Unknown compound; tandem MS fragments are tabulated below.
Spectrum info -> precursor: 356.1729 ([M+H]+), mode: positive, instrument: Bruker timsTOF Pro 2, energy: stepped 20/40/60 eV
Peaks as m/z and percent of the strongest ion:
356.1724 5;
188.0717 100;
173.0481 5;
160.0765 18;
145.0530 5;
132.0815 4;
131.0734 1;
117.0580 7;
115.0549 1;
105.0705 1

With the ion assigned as [M+H]+, the free molecule has mass 356.1729 - 1.0073 = 355.1656.
Mass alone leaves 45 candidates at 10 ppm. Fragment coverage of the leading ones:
C15H22FN5O4 +0.1 ppm, 100%
C16H26N3O4P -1.3 ppm, 100%
C18H21N5O3 +3.3 ppm, 100%
C13H22ClN9O +5.7 ppm, 100%
C15H25N5O3S -6.2 ppm, 100%
Tie-break: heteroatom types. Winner C18H21N5O3 (+3.3 ppm, RDBE 11); runner-up C15H22FN5O4 needs more element kinds.
Breaking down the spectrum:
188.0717 C11H10NO2+, loss of C7H12N4O
160.0765 C10H10NO+, loss of C8H12N4O2
145.0530 C7H5N4+, loss of C11H17NO3
132.0815 C9H10N+, loss of C9H12N4O3
117.0580 C8H7N+, loss of C10H15N4O3
Fragment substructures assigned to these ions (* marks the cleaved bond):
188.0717 *C(=O)c1ccc2c(c1)C(C)(C)C(=O)N2
160.0765 *c1ccc2c(c1)C(C)(C)C(=O)N2
Identity: 3,3-dimethyl-5-[2-(5-oxo-2,5-dihydro-1H-1,2,4-triazol-3-yl)piperidine-1-carbonyl]-2,3-dihydro-1H-indol-2-one, C18H21N5O3, structure CC1(C)C(=O)Nc2ccc(C(=O)N3CCCCC3c3nc(=O)[nH][nH]3)cc21.
The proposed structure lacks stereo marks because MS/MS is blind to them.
